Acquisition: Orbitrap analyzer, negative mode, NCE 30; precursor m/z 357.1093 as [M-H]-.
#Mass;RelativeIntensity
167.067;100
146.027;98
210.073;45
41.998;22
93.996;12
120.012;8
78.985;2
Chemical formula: C16H20F2N2O3S
Which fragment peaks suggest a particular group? 41.998 = cyanate
Structure, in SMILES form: CC1(c2ccc(F)c(F)c2)CC1C(=O)NC1CC(NS(C)(=O)=O)C1
